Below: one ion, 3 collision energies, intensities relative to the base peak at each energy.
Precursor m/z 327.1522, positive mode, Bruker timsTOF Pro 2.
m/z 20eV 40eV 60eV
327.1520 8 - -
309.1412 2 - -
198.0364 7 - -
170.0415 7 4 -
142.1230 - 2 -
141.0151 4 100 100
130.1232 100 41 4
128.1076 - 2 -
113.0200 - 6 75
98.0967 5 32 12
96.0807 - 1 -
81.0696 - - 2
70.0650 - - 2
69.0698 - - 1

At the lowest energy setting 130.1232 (C7H16NO+) is the base peak; at the highest, 141.0151 (C7H3F2O+) is.
Which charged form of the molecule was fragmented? [M+H]+
Top-ranked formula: C16H20F2N2O3
Candidate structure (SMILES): COCC1CCCN(C(=O)CNC(=O)c2cc(F)cc(F)c2)C1
